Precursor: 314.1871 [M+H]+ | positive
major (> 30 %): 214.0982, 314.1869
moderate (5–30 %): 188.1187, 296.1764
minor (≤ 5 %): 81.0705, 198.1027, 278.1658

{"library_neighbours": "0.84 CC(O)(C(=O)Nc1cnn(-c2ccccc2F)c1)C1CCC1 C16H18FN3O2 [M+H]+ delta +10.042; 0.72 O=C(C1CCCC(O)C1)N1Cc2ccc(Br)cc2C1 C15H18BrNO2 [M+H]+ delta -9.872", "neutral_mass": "313.1790", "formula": "C18H23N3O2", "fragments": "296.1764 C18H22N3O+, 214.0982 C12H12N3O+, 188.1187 C11H14N3+", "smiles": "Cc1ccc(-n2nc(NC(=O)C(C)(O)C3CCC3)cc2C)cc1", "instrument": "Bruker timsTOF Pro 2", "collision_energy": "20 eV", "ccs": "183.0"}
